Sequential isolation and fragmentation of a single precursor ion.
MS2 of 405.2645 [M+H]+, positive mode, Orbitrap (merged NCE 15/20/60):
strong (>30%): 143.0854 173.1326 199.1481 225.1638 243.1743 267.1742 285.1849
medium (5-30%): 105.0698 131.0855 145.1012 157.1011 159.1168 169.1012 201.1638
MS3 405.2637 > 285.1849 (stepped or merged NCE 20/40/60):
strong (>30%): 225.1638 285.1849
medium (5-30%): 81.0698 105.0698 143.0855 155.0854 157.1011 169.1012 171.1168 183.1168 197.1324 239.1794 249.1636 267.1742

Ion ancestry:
C24H37O5+ -(C5H12O3)-> C19H25O2+
Formula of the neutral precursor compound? C24H36O5
Natural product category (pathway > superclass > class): Polyketides; Cyclic polyketides
Structure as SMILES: CCC(C)C(=O)OC1CC(C)C=C2C=CC(C)C(CCC3CC(O)CC(=O)O3)C21
Proper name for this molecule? lovastatin
